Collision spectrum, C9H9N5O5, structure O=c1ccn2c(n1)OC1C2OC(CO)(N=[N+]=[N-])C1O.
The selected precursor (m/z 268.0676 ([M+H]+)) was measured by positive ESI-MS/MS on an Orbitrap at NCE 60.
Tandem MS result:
42.034 (200), 43.018 (216), 55.018 (78), 56.049 (153), 70.029 (999), 84.044 (231), 95.024 (179), 96.008 (504), 112.039 (155), 113.034 (869), 137.035 (201)
